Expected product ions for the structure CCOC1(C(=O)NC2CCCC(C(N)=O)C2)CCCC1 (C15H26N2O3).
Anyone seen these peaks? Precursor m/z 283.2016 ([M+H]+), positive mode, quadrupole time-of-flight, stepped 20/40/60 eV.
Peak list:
81.071 (438), 95.050 (677), 126.092 (999), 152.072 (588), 169.098 (997), 209.166 (208), 220.134 (588), 237.161 (542)
